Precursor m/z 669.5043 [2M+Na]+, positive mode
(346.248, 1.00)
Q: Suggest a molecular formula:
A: C18H33N3O2
Q: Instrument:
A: Bruker timsTOF Pro 2
Q: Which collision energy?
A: 60 eV
Q: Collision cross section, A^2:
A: 256.4
